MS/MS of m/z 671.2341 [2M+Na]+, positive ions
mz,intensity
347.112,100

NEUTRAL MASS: 324.1222
FORMULA: C17H16N4O3
FRAGMENTS: 347.112 C17H16N4NaO3+
INSTRUMENT: Bruker timsTOF Pro 2
COLLISION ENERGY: 20 eV
CCS: 251.9
